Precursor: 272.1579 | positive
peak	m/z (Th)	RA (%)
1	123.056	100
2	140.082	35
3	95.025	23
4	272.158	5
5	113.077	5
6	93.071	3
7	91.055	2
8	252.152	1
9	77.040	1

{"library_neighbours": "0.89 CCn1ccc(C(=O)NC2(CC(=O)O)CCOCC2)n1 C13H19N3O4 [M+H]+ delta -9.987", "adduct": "[M+H]+", "candidate_formulas": "C13H19F2N3O (+3.7 ppm), C13H22FN3S (-4.5 ppm), C6H16F3N9 (+9.4 ppm); 12 CHNOPSFCl formulas within 10 ppm", "formula": "C13H19F2N3O", "fragments": "140.082 C6H10N3O+, 123.056 C6H7N2O+, 113.077 C7H10F+, 95.025 C4H3N2O+", "smiles": "CCn1cnc(C(=O)NC2(C)CCC(F)(F)CC2)c1", "instrument": "Bruker timsTOF Pro 2", "collision_energy": "stepped 20/40/60 eV", "ccs": "168.6"}
